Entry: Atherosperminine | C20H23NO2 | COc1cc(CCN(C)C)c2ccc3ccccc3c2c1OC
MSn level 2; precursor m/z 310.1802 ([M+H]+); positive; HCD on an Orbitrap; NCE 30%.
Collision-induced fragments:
strong (>30%): 265.1223 [C18H17O2+] 250.0988 [C17H14O2+]
medium (5-30%): 234.1040 [C17H14O+] 58.0650 [C3H8N+]
weak (<5%): 310.1805 [C20H24NO2+] 236.0831 [C16H12O2+] 235.0753 [C16H11O2+]
